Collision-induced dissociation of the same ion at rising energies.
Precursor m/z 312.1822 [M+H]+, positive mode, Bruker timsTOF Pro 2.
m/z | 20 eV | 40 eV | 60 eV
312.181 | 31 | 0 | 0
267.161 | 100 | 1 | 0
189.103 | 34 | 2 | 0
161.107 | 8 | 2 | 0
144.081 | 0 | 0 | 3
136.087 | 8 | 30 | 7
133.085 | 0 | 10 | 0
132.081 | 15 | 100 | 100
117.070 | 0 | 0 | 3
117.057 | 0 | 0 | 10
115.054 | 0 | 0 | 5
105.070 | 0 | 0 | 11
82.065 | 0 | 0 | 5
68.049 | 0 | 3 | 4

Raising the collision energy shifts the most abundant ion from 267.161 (C16H19N4+) to 132.081 (C9H10N+).
Formula: C17H21N5O
Smiles: n1nc(C2CC2)n(C)c1CN1CCc2ccccc2C1C(N)=O
